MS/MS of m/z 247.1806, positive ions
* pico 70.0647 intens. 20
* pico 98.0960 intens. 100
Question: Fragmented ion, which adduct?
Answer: [M+H]+
Question: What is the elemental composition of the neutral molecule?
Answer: C15H22N2O
Question: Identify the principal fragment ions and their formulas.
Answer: 98.0960 C6H12N+, 70.0647 C4H8N+
Question: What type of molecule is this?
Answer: Piperidines / Piperidinecarboxylic acids and derivatives
Question: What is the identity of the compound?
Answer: mepivacaine
Question: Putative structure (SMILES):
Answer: Cc1cccc(C)c1NC(=O)C1CCCCN1C
Question: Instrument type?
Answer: Orbitrap ID-X
Question: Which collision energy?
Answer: NCE 60
